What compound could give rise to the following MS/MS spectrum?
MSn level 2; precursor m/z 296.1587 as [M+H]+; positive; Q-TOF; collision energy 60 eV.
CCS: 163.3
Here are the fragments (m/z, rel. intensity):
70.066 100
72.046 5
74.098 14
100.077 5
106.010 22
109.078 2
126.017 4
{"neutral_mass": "295.1508", "precursor_ion": "C12H21F3N3O2+", "fragments": "126.017 C3H3F3NO+; 106.010 C3H2F2NO+; 100.077 C5H10NO+; 74.098 C4H12N+; 72.046 C3H6NO+; 70.066 C4H8N+", "diagnostic_ions": "70.066 = pyrrolinium (proline/pyrrolidine immonium)", "formula": "C12H20F3N3O2", "rdbe": "3", "groups": "amide; urea; pyrrolidine; trifluoromethyl", "smiles": "CCN(CC)C(=O)C1CCCN1C(=O)NCC(F)(F)F"}
